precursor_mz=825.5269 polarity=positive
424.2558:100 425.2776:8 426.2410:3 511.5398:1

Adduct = [2M+Na]+
Formula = C23H35N3O3
Instrument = Bruker timsTOF Pro 2
Collision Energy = 60 eV
Ccs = 286.8
